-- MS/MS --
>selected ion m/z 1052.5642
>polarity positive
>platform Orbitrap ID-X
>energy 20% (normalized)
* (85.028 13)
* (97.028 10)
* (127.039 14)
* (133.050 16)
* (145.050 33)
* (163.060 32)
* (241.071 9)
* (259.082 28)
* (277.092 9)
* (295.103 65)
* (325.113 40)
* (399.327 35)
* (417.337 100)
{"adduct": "[M+NH4]+", "neutral_mass": "1034.5298", "formula": "C50H82O22", "fragments": "417.337 C27H45O3+, 399.327 C27H43O2+, 163.060 C6H11O5+, 145.050 C6H9O4+, 133.050 C5H9O4+, 127.039 C6H7O3+, 97.028 C5H5O2+, 85.028 C4H5O2+", "class": "Lipids and lipid-like molecules > Steroids and steroid derivatives > Steroidal glycosides", "smiles": "CC1CCC2(OC1)OC1CC3C4CCC5CC(OC6OC(CO)C(OC7OC(COC8OCC(O)C(O)C8O)C(OC8OC(CO)C(O)C(O)C8O)C(O)C7O)C(O)C6O)CCC5(C)C4CCC3(C)C1C2C", "reported_from": "Asparagus filicinus"}
